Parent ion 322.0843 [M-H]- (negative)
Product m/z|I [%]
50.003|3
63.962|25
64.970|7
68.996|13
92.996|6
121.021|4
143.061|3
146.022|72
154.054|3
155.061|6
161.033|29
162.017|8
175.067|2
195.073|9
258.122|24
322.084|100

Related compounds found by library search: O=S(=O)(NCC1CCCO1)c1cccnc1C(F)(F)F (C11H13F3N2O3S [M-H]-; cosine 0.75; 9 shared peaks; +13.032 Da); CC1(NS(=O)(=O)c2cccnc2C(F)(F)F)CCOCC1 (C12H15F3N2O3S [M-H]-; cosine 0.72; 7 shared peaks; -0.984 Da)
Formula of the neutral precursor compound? C12H16F3N3O2S
Annotated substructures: tertiary amine, sulfonamide, pyridine, piperidine, trifluoromethyl
Predicted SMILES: CN1CCC(NS(=O)(=O)c2cccnc2C(F)(F)F)CC1
Which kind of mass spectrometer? Orbitrap ID-X, MSn scans merged into one pseudo-MS2
Collision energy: NCE 20/40/45/60 merged
